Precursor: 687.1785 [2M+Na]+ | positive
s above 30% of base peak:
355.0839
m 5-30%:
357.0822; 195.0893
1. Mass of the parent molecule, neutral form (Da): 332.0943
2. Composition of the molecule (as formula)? C15H16N4O3S
3. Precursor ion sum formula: C30H32N8NaO6S2+
4. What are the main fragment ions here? 355.0839 C15H16N4NaO3S+, 195.0893 C11H12N2Na+
5. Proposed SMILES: Cc1nc(CS(=O)(=O)c2nccn2-c2ccc(C)c(C)c2)no1
6. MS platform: Bruker timsTOF Pro 2
7. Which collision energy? stepped 20/40/60 eV
8. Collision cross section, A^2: 257.6
